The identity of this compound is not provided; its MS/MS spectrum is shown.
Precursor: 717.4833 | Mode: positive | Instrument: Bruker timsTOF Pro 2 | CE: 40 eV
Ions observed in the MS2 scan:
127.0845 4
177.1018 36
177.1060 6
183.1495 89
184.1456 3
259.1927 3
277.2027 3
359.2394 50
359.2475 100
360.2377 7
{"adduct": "[2M+H]+", "neutral_mass": "358.2369", "precursor_ion": "C40H61N8O4+", "formula": "C20H30N4O2", "groups": "amide; piperidine; pyrazole", "smiles": "CC1CC1C(=O)NC1CCN(C(=O)c2c[nH]nc2C2CCCCC2)CC1"}
